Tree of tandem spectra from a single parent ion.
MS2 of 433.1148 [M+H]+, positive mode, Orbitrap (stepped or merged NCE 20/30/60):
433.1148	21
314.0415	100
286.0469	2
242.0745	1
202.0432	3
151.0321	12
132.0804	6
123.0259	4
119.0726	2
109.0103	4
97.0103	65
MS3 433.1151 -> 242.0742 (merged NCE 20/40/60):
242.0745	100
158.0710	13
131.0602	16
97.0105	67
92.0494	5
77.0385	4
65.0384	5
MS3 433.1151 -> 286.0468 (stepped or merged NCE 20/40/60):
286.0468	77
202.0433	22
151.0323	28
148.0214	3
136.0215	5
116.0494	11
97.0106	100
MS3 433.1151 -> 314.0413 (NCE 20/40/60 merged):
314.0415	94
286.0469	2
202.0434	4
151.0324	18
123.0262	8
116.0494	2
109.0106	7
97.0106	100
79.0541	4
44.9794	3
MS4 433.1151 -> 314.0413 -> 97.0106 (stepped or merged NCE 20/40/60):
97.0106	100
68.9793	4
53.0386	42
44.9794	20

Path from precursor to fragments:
C23H21N4OS2+ -(C10H9NOS)-> C13H12N3S+
C23H21N4OS2+ -(C9H9NO)-> C14H12N3S2+
C23H21N4OS2+ -(C8H9N)-> C15H12N3OS2+ -(C10H7N3OS)-> C5H5S+
1. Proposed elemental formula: C23H20N4OS2
2. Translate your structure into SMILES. O=C(CSc1nnc(Cc2cccs2)n1-c1ccccc1)N1CCc2ccccc21
